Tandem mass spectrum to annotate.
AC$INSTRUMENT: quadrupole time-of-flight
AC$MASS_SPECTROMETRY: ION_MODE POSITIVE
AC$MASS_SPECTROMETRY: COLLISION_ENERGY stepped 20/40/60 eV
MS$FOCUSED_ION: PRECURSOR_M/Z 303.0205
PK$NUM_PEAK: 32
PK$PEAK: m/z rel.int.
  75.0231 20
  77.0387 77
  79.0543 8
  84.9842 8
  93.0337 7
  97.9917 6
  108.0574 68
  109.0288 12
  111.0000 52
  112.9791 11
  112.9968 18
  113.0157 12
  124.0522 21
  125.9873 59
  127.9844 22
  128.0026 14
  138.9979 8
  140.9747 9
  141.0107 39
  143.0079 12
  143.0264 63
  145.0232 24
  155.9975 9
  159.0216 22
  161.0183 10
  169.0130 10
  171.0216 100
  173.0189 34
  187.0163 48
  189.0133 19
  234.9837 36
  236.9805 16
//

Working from [M+H]+: M = 303.0205 - 1.0073 = 302.0132 Da.
Candidate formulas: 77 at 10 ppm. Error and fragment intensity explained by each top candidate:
C11H11ClN2O4S +1.4 ppm, 100%
C7H12FN2O6PS -1.8 ppm, 100%
C10H11N2O5PS +2.0 ppm, 100%
C9H10N4O4S2 -3.7 ppm, 100%
C7H9F3N4O2S2 +4.4 ppm, 100%
The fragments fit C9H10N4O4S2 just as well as C11H11ClN2O4S, but the true formula is C11H11ClN2O4S (+1.4 ppm, RDBE 7).
Diagnostic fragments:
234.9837 C8H8ClO4S+, loss of C3H4N2
143.0264 C7H8ClO+, loss of C4H4N2O3S
141.0107 C7H6ClO+, loss of C4H6N2O3S
111.0000 C6H4Cl+, loss of C5H8N2O4S
77.0387 C6H5+, loss of C5H7ClN2O4S; phenyl
Assign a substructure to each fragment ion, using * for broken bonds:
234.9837 *S(=O)(=O)c1cc(OC)c(Cl)cc1OC
Match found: C11H11ClN2O4S / COc1cc(S(=O)(=O)n2cccn2)c(OC)cc1Cl
